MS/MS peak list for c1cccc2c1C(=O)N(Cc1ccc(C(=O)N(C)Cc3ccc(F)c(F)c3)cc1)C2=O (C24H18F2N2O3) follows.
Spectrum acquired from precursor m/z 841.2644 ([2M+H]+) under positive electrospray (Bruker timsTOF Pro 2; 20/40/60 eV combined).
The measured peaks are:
(127.035;10),
(160.039;5),
(264.066;7),
(421.136;100)
CCS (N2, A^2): 271.2
